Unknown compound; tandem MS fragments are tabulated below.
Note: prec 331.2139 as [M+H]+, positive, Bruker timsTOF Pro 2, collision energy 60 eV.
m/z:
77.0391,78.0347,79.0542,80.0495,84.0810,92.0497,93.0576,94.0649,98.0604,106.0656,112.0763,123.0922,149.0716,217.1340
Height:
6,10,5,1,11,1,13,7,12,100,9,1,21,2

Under [M+H]+, neutral M equals 331.2139 - 1.0073 = 330.2066 Da.
19 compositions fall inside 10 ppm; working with C18H26N4O2 (+3.2 ppm; RDBE 8).
The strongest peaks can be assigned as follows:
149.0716 C8H9N2O+, loss of C10H18N2O
112.0763 C6H10NO+, loss of C12H17N3O
106.0656 C7H8N+, loss of C11H19N3O2
98.0604 C5H8NO+, loss of C13H19N3O
94.0649 C6H8N+, loss of C12H19N3O2
93.0576 C6H7N+, loss of C12H20N3O2
84.0810 C5H10N+, loss of C13H17N3O2; tetrahydropyridinium (piperidine type)
78.0347 C5H4N+, loss of C13H23N3O2
77.0391 C6H5+, loss of C12H22N4O2
Result: N-[2-(pyridin-3-yl)ethyl]-1-(pyrrolidine-1-carbonyl)piperidine-4-carboxamide | C18H26N4O2 | O=C(NCCc1cccnc1)C1CCN(C(=O)N2CCCC2)CC1
